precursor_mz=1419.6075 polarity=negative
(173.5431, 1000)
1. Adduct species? [M-H]-
2. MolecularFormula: C65H92N14O18S2
3. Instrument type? Orbitrap ID-X
4. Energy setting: stepped or merged NCE 20/30/60
